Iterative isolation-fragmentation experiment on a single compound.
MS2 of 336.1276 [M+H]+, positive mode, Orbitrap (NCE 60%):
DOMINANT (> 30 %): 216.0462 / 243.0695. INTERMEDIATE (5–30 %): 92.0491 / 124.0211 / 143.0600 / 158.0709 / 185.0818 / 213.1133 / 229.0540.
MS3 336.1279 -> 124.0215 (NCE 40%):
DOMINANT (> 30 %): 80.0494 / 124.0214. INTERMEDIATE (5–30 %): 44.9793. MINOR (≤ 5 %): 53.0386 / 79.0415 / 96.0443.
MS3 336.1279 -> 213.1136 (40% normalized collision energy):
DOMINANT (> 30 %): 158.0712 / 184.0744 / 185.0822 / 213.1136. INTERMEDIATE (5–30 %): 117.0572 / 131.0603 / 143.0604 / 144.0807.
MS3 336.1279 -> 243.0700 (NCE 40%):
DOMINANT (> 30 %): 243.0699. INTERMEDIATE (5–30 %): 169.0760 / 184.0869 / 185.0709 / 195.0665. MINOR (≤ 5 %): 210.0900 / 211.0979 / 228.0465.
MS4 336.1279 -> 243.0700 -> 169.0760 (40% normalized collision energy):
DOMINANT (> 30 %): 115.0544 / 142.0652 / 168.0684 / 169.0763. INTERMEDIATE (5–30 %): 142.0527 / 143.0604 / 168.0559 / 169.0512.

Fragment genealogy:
C18H18N5S+ -(C12H12N4)-> C6H6NS+
C18H18N5S+ -(C6H5NS)-> C12H13N4+
C18H18N5S+ -(C6H7N)-> C12H11N4S+
FORMULA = C18H17N5S
SMILES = CCn1c(SCc2cccnc2)nnc1-c1c[nH]c2ccccc12
